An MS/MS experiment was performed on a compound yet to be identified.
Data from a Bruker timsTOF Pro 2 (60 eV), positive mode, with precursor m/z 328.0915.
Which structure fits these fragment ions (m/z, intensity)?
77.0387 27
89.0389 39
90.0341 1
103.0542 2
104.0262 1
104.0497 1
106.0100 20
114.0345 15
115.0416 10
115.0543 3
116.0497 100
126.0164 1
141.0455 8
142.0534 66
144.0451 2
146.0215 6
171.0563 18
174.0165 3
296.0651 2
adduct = [M+H]+
neutral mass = 327.0831
precursor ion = C14H13F3N3O3+
fragments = 106.0100 C3H2F2NO+; 77.0387 C6H5+
formula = C14H12F3N3O3
rdbe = 9
groups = ester, amide, methoxy, benzene ring, pyrazole, trifluoromethyl
smiles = COC(=O)c1cc(C(=O)NCC(F)(F)F)n(-c2ccccc2)n1
